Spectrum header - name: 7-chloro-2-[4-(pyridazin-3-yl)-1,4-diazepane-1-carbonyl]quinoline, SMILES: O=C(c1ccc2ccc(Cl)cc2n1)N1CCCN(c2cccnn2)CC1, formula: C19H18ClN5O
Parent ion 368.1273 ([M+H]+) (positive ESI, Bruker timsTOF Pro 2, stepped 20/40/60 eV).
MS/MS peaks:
ABUNDANT (> 30 %): 162.0112 [C9H5ClN+] 368.1288 [C19H19ClN5O+]. LESS ABUNDANT (5–30 %): 136.0874 [C7H10N3+] 108.0561 [C5H6N3+] 219.0326 [C11H8ClN2O+] 190.0065 [C10H5ClNO+] 247.0642 [C13H12ClN2O+] 180.0215. LOW ABUNDANCE (≤ 5 %): 127.0419 [C9H5N+] 233.0483 [C12H10ClN2O+] 189.0218 [C10H6ClN2+] 122.0719 [C6H8N3+] 134.0719 [C7H8N3+] 126.0342 [C9H4N+].
Ion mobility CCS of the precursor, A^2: 181.8
